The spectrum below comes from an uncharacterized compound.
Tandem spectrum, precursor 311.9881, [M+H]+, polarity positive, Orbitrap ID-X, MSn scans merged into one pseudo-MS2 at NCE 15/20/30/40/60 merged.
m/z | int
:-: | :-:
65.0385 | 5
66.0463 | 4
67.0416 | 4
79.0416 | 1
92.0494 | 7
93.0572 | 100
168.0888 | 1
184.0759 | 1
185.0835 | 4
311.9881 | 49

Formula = C12H10INO
Smiles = Ic1ccc(OCc2cccnc2)cc1
Name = 3-(4-iodophenoxymethyl)pyridine
